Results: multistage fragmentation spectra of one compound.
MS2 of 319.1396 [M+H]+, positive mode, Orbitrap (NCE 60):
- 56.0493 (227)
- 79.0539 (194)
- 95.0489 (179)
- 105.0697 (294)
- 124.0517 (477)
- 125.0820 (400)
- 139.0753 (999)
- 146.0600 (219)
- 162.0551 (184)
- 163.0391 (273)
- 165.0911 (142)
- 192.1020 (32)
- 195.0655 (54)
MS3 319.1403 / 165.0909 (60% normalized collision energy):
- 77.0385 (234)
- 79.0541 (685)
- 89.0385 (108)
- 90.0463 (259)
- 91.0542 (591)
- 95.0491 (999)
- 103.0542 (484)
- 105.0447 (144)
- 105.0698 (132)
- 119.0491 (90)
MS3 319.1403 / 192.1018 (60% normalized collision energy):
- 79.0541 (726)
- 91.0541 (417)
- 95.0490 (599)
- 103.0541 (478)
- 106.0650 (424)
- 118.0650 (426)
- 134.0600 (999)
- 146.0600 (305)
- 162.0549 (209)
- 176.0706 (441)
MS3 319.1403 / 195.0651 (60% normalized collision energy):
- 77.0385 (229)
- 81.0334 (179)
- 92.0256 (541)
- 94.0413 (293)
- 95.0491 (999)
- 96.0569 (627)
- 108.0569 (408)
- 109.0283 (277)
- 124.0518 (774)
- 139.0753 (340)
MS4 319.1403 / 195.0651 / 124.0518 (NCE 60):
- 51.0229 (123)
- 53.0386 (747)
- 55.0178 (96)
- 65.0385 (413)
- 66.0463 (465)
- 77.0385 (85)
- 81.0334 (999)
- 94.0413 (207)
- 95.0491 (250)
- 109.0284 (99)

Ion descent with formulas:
C15H19N4O4+, minus C4H5N3O2 gives C11H14NO2+
C15H19N4O4+, minus C5H8N4 gives C10H11O4+, minus C3H3O2 gives C7H8O2+
Q: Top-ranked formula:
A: C15H18N4O4
Q: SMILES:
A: C1Cn2ncnc2CN1C(C(=O)O)c1cc(OC)cc(OC)c1
